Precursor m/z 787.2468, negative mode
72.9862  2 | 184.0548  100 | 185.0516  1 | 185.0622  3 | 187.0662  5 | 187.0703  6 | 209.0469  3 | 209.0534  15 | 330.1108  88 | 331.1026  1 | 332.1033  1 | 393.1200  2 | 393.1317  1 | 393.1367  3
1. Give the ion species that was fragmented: [2M-H]-
2. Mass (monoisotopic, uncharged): 394.1275
3. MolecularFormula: C18H20F2N4O2S
4. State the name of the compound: 3-[1-(2,4-difluorophenyl)cyclobutyl]-1-[5-(oxan-4-yl)-1,3,4-thiadiazol-2-yl]urea
5. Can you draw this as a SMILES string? O=C(Nc1nnc(C2CCOCC2)s1)NC1(c2ccc(F)cc2F)CCC1
6. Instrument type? Bruker timsTOF Pro 2
7. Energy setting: 60 eV
8. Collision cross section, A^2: 289.2
